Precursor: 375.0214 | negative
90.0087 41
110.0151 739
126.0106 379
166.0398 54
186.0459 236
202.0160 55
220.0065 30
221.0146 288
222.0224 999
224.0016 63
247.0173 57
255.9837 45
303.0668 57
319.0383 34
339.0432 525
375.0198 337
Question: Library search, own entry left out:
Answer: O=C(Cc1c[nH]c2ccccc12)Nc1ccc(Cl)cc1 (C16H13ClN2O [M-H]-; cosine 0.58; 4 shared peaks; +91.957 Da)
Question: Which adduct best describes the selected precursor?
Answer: [M-H]-
Question: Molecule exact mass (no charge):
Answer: 376.0294
Question: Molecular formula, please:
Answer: C17H11Cl2FN4O
Question: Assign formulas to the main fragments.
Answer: 339.0432 C17H9ClFN4O-, 222.0224 C10H6ClFN3-, 110.0151 C4HFN3-
Question: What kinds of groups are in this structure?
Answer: amide, aniline nitrogen, benzene ring, pyrimidine, aryl fluoride, aryl chloride
Question: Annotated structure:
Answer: O=C(Nc1ccccc1Cl)c1ccc(Nc2nc(Cl)ncc2F)cc1
Question: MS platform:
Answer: Orbitrap ID-X
Question: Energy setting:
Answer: 45% (normalized)
